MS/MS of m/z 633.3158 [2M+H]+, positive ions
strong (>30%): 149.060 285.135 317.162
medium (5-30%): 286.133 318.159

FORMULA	C16H20N4O3
GROUPS	amide, methoxy, benzene ring, piperidine
SMILES	COCc1ccc(C(=O)N2CCCC(c3nc(=O)[nH][nH]3)C2)cc1
NAME	5-{1-[4-(methoxymethyl)benzoyl]piperidin-3-yl}-2,3-dihydro-1H-1,2,4-triazol-3-one
INSTRUMENT	Bruker timsTOF Pro 2
COLLISION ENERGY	40 eV
CCS	241.0
